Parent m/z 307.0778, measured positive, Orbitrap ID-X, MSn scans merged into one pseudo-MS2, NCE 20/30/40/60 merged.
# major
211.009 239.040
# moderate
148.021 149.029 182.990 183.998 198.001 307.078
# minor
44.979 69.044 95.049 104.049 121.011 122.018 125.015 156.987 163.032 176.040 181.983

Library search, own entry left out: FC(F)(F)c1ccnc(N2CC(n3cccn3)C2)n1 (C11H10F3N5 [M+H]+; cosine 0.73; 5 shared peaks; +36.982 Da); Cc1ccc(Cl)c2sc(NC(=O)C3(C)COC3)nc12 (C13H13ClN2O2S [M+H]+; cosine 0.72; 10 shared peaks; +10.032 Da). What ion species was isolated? [M+H]+. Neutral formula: C14H15ClN4S. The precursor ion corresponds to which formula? C14H16ClN4S+. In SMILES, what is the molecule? Cc1cc(Cl)cc2sc(NCCCn3ccnc3)nc12.
